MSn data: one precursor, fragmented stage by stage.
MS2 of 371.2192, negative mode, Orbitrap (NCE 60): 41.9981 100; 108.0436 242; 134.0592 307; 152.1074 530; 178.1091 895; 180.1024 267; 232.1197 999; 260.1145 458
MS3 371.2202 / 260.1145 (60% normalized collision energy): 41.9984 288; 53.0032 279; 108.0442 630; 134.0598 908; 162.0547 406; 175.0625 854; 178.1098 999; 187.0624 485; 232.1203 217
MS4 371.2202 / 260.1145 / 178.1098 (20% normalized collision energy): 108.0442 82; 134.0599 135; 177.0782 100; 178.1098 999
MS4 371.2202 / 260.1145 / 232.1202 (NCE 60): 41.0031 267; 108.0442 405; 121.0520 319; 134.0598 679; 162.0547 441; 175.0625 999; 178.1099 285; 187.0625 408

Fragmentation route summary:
C19H27N6O2-, minus C7H13N gives C12H14N5O2-, minus C4H2O2 gives C8H12N5-
C19H27N6O2-, minus C7H13N gives C12H14N5O2-, minus CO gives C11H14N5O-
What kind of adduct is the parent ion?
[M-H]-
Formula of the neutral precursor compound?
C19H28N6O2
Compound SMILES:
O=C1CC(C(=O)Nc2cnc(N3CCNCC3)nc2)CN1C1CCCCC1
